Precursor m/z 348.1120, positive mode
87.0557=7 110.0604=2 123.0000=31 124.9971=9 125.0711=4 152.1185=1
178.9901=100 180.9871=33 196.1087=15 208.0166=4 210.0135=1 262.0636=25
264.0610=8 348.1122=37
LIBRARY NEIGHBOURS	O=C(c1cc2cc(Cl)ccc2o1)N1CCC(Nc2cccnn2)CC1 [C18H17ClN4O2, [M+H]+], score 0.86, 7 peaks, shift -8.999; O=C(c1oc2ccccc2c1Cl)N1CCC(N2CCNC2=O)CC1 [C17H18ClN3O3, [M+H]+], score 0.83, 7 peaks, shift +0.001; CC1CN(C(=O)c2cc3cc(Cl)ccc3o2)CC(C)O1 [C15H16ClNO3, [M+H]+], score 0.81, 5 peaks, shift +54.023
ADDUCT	[M+H]+
CANDIDATE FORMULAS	C17H18ClN3O3 (+3.0 ppm), C12H24ClF2N3S2 (-6.1 ppm), C18H13N5O3 (+8.3 ppm); 83 CHNOPSFCl formulas within 10 ppm
FORMULA	C17H18ClN3O3
GROUPS	amide, urea, benzene ring, piperidine, furan, aryl chloride
SMILES	c12ccc(Cl)cc1cc(C(=O)N1CCC(N3CCNC3=O)CC1)o2
INSTRUMENT	Bruker timsTOF Pro 2
COLLISION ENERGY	20/40/60 eV combined
CCS	179.9
